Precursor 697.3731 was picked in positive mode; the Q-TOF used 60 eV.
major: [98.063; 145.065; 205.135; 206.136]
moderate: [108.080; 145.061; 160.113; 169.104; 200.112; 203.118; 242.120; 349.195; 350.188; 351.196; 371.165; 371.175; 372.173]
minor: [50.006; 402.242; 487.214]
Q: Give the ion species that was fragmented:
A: [2M+H]+
Q: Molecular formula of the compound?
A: C22H24N2O2
Q: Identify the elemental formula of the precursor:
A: C44H49N4O4+
Q: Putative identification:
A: N-methyl-N-phenyl-1-(2-phenylcyclopropanecarbonyl)pyrrolidine-3-carboxamide
Q: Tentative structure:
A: C(=O)(C1CC1c1ccccc1)N1CCC(C(=O)N(C)c2ccccc2)C1
